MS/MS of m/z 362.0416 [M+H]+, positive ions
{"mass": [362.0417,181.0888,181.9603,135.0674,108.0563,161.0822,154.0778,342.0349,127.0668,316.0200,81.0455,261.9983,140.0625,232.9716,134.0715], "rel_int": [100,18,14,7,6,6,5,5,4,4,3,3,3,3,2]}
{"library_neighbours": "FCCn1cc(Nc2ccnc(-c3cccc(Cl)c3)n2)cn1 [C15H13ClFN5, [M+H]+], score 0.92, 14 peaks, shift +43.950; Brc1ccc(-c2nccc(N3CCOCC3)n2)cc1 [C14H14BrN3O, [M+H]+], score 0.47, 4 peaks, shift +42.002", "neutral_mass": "361.0338", "formula": "C15H13BrFN5", "smiles": "FCCn1cc(Nc2ccnc(-c3ccc(Br)cc3)n2)cn1", "instrument": "Bruker timsTOF Pro 2", "collision_energy": "20/40/60 eV combined", "ccs": "178.3"}
